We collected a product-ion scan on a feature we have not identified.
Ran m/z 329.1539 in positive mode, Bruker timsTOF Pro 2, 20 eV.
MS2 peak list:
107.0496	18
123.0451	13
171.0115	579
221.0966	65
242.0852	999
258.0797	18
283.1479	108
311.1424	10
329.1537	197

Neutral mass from [M+H]+: 329.1539 - 1.0073 = 328.1466 Da.
Elemental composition C15H24N2O4S (+2.9 ppm, RDBE 5), picked from 50 formulas within 10 ppm.
With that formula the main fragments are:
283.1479 C14H23N2O2S+, loss of CH2O2
242.0852 C11H16NO3S+, loss of C4H9NO
221.0966 C8H17N2O3S+, loss of C7H8O
171.0115 C7H7O3S+, loss of C8H18N2O
Cleaved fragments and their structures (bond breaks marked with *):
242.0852 *C(NS(=O)(=O)c1ccc(OC)cc1)C(C)C
221.0966 *S(=O)(=O)NC(C(=O)N(C)CC)C(C)C
171.0115 *S(=O)(=O)c1ccc(OC)cc1
Structure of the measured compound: (2S)-N-ethyl-2-(4-methoxybenzenesulfonamido)-N,3-dimethylbutanamide, C15H24N2O4S, CCN(C)C(=O)C(NS(=O)(=O)c1ccc(OC)cc1)C(C)C.
